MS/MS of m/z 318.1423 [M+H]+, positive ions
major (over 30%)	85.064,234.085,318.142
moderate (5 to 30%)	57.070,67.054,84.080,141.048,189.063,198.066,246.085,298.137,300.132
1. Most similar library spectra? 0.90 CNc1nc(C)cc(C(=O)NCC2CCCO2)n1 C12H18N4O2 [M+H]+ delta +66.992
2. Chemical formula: C14H18F3N3O2
3. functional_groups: amide; pyrazole; trifluoromethyl
4. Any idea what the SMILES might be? O=C(Cn1nc(C(F)(F)F)cc1C1CC1)NCC1CCCO1
5. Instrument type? Orbitrap ID-X
6. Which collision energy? NCE 20
